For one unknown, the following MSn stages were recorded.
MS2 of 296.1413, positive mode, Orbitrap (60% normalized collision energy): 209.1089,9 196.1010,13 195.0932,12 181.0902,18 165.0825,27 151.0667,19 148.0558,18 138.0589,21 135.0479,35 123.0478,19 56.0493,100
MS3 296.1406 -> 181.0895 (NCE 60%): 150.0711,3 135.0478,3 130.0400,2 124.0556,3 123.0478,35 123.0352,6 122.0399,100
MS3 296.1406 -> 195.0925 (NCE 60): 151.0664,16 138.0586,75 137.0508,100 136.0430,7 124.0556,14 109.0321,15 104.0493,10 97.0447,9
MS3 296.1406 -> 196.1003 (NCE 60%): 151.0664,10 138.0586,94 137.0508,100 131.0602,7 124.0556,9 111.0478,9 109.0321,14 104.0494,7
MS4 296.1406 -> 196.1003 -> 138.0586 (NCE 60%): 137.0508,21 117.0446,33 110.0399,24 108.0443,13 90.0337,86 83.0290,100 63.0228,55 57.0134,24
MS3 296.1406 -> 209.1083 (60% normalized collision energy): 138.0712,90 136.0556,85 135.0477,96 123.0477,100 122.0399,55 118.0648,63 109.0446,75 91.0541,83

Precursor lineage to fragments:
C14H19FN3O3+ -(C4H7N2O2)-> C10H12FNO+
C14H19FN3O3+ -(C4H7NO2)-> C10H12FN2O+
C14H19FN3O3+ -(C4H6NO2)-> C10H13FN2O+ -(C3H6O)-> C7H7FN2+
C14H19FN3O3+ -(C3H5NO2)-> C11H14FN2O+
Q: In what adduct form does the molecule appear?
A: [M+H]+
Q: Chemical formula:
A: C14H18FN3O3
Q: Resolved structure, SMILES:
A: NCC1CN(c2ccc(N3CCOCC3)c(F)c2)C(=O)O1
